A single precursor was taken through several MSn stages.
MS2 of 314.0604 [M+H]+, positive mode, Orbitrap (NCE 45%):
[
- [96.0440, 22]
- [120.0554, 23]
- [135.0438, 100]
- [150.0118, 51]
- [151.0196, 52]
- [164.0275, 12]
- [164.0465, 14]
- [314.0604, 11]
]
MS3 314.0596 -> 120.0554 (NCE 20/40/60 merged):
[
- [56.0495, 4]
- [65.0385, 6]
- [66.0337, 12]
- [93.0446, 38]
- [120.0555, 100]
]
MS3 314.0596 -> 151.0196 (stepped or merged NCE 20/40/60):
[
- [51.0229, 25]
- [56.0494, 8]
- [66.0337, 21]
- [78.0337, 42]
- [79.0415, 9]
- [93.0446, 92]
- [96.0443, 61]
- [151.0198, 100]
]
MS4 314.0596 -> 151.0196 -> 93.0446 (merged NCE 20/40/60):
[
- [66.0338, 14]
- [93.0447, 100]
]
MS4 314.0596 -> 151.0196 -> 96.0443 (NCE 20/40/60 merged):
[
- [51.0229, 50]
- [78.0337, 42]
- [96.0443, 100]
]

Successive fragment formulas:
C15H12N3O3S+ -(C9H6O3S)-> C6H6N3+
C15H12N3O3S+ -(C9H7O3)-> C6H5N3S+
1. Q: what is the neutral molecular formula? C15H11N3O3S
2. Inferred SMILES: O=C(CSc1nnc2ccccn12)c1ccc2c(c1)OCO2
